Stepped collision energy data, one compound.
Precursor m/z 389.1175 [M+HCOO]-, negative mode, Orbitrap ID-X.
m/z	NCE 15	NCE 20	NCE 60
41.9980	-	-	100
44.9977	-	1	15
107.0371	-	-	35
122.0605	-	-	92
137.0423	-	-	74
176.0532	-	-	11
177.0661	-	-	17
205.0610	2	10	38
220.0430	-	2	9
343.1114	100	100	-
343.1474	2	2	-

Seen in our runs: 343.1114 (C18H19N2O3S-) tops the low-energy scan, 41.9980 (CNO-) tops the high-energy scan.
Question: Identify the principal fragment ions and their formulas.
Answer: 343.1114 C18H19N2O3S-; 205.0610 C10H9N2O3-; 177.0661 C9H9N2O2-; 176.0532 C10H10NS-; 137.0423 C8H9S-; 122.0605 C7H8NO-; 107.0371 C6H5NO-; 41.9980 CNO-
Question: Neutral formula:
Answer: C18H20N2O3S
Question: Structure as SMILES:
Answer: C(NC(=O)c1cc2c(s1)CCCC2)C(=O)Nc1cccc(OC)c1
